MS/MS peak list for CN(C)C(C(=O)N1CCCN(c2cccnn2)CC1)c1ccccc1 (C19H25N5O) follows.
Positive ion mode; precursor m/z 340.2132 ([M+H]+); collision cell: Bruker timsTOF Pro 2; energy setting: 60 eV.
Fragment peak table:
91.055 : 15, 108.056 : 3, 118.066 : 10, 120.056 : 3, 122.071 : 3, 134.097 : 100, 162.102 : 3
